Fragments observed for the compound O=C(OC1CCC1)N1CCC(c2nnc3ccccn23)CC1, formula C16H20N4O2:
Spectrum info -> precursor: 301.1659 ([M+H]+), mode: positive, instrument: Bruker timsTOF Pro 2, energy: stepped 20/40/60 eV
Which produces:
+++, 30-100%:
203.1299 [C11H15N4+] 229.1092 [C12H13N4O+] 247.1198 [C12H15N4O2+] 257.1769 [C15H21N4+] 301.1667 [C16H21N4O2+]
++, 5-30%:
82.0660 [C5H8N+] 93.0455 95.0608 109.0767 120.0563 [C6H6N3+] 148.0880 [C8H10N3+] 158.0720 [C9H8N3+] 159.0791 186.1033 [C11H12N3+]
+, 0-5%:
107.0610 147.0927
